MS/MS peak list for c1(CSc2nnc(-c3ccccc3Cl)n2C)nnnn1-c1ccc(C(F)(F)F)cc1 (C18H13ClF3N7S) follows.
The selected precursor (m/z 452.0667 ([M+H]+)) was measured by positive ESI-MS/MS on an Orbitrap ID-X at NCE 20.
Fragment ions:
452.066 = 6 "C18H14ClF3N7S+", 265.031 = 3, 238.020 = 73 "C10H9ClN3S+", 226.020 = 100 "C9H9ClN3S+", 199.048 = 80, 194.048 = 9 "C9H9ClN3+", 165.021 = 58
